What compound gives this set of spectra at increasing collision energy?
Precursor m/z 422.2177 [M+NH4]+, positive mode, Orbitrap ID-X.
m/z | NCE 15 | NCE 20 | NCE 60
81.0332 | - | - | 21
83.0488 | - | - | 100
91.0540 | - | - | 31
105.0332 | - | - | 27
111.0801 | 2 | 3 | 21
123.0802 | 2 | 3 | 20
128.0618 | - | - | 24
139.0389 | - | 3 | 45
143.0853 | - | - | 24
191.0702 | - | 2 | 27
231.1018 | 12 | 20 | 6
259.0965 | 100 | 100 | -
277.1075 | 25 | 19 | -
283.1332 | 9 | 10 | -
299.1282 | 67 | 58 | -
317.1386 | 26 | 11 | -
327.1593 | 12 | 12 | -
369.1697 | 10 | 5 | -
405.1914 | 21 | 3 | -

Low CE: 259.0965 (C15H15O4+) most intense. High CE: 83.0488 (C5H7O+) most intense.
Formula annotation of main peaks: 405.1914 C22H29O7+; 327.1593 C20H23O4+; 317.1386 C18H21O5+; 299.1282 C18H19O4+; 283.1332 C18H19O3+; 277.1075 C15H17O5+; 259.0965 C15H15O4+; 231.1018 C14H15O3+
Which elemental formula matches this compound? C22H28O7
Structural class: Organoheterocyclic compounds / Furofurans
Known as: Asteltoxin C
Structure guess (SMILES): COc1cc(=O)oc(C=CC=CC=CC2OC3OC(C)C(C)(O)C3(C)C2O)c1C
Producer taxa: Pochonia bulbillosa
